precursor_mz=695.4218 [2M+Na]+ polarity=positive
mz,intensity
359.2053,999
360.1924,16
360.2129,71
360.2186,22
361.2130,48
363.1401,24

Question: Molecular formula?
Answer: C17H28N4O3
Question: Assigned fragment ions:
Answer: 359.2053 C17H28N4NaO3+
Question: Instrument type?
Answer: Bruker timsTOF Pro 2
Question: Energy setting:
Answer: 60 eV
